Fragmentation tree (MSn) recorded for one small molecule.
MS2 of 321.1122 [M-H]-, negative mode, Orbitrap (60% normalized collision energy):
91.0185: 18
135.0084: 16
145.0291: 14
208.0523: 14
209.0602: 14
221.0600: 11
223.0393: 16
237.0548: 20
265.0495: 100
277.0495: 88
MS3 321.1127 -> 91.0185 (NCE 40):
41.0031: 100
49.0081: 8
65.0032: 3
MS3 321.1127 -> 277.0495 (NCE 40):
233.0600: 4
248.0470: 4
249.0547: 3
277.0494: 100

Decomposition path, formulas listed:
C20H17O4- -(C14H14O3)-> C6H3O-
C20H17O4- -(C3H8)-> C17H9O4-
FORMULA	C20H18O4
CLASS	Isoflav-2-enes
SMILES	O=c1c(-c2ccc(O)c(CC=C(C)C)c2)coc2cc(O)ccc12
NAME	Neobavaisoflavone
